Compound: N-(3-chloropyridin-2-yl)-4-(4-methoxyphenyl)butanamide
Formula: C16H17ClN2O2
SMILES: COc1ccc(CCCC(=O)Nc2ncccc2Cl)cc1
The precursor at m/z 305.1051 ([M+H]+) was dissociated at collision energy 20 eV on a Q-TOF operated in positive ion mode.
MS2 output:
129.0219  1.00
159.0810  0.03
177.0916  0.25
287.0951  0.05
305.1056  0.68
